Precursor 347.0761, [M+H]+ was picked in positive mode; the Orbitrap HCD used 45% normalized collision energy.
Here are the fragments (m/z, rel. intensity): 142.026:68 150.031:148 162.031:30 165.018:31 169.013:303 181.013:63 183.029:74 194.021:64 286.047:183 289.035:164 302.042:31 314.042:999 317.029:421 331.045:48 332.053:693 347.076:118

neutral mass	346.0689
fragments	332.053 C16H12O8+, 317.029 C15H9O8+, 314.042 C16H10O7+, 289.035 C14H9O7+, 286.047 C15H10O6+
neutral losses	CH3 (a methyl radical) to 332.053
formula	C17H14O8
rdbe	11
np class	Shikimates and Phenylpropanoids / Flavonoids / Flavones
groups	phenol; methoxy; benzene ring
smiles	COc1c(O)ccc(O)c1-c1cc(=O)c2c(O)cc(O)c(OC)c2o1
name	Ganhuangenin
reported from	Scutellaria baicalensis, Scutellaria viscidula, among others
